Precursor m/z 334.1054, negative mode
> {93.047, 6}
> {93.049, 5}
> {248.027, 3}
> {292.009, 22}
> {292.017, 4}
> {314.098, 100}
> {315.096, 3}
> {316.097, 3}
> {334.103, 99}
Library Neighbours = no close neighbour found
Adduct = [M-H]-
Neutral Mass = 335.1115
Formula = C13H19F2N3O3S
Fragments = 314.098 C13H17FN3O3S-
Neutral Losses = FH (hydrogen fluoride) to 314.098
Groups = sulfonamide; pyrazole
Smiles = O=S(=O)(NCC1CCCCC1(F)F)c1cnn2c1OCCC2
Instrument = Bruker timsTOF Pro 2
Collision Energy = 20 eV
Ccs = 175.9
